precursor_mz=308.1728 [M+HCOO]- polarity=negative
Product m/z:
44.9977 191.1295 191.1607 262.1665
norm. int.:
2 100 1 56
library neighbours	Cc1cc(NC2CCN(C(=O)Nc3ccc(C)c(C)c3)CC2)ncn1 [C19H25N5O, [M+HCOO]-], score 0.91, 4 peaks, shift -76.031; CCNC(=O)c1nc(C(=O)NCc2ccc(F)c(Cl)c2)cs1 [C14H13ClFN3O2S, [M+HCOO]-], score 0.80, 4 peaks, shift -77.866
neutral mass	263.1746
candidate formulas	C13H21N5O (-0.1 ppm), C13H29NS2 (+1.7 ppm), C10H22FN5O2 (-4.4 ppm)
formula	C13H21N5O
neutral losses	CH2O2 (formic acid from the adduct) to 262.1665
smiles	CCNC(=O)N1CC(c2n[nH]c(C)n2)C(C2CC2)C1
instrument	Orbitrap ID-X
collision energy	NCE 15
